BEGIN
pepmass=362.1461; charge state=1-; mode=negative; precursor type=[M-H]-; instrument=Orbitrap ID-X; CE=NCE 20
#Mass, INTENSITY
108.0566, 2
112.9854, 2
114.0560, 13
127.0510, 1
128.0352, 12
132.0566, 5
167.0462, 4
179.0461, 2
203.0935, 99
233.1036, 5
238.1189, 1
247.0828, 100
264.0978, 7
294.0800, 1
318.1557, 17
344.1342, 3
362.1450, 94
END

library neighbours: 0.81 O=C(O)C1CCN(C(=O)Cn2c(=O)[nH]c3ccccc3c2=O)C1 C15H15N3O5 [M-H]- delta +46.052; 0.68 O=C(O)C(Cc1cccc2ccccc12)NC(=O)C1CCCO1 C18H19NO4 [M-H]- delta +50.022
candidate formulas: C16H21N5O5 (-2.5 ppm), C15H24F2N3O3P (+2.9 ppm), C22H19F2N3 (-3.7 ppm); 34 CHNOPSFCl formulas within 5 ppm
formula: C16H21N5O5
rdbe: 9
smiles: C(=O)(C(Cc1cnc[nH]1)NC(=O)C1CCC(=O)N1)N1CCCC1C(=O)O
name: Pglu-his-pro
